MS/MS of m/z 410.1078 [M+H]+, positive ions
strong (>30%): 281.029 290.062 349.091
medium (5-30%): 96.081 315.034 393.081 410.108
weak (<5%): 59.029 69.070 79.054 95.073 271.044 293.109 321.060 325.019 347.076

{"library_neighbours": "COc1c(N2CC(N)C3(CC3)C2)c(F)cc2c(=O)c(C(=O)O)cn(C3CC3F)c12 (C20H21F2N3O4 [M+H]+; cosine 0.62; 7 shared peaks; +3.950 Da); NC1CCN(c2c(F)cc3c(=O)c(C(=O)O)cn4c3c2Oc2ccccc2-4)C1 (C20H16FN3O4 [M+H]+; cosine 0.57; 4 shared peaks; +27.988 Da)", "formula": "C19H18ClF2N3O3", "fragments": "393.081 C19H16ClF2N2O3+, 349.091 C18H16ClF2N2O+, 347.076 C18H14ClF2N2O+, 315.034 C13H10ClF2N2O3+, 281.029 C13H8ClF2N2O+, 96.081 C6H10N+, 79.054 C6H7+, 59.029 C3H4F+", "class": "Quinoline carboxylic acids", "groups": "carboxylic acid; primary amine; aniline nitrogen; benzene ring; pyridine; pyrrolidine; aryl fluoride", "name": "Sitafloxacin", "smiles": "NC1CN(c2c(F)cc3c(=O)c(C(=O)O)cn(C4CC4F)c3c2Cl)CC12CC2", "instrument": "Orbitrap ID-X", "collision_energy": "30% (normalized)"}
